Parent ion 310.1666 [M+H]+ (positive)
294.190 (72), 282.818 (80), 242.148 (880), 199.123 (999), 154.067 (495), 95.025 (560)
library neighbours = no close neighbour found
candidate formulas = C14H28FNOS2 (-1.0 ppm), C17H19N5O (+1.2 ppm), C9H20F5N5O (+1.7 ppm), C17H24FNOS (+9.9 ppm); 21 CHNOPSFCl formulas within 10 ppm
formula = C17H19N5O
fragments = 199.123 C13H15N2+; 154.067 C11H8N+; 95.025 C4H3N2O+
rdbe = 11
smiles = Cc1cc(C)n(-c2ccc(C(C)NC(=O)c3cnc[nH]3)cc2)n1
instrument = Bruker timsTOF Pro 2
collision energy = 40 eV
ccs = 253.3
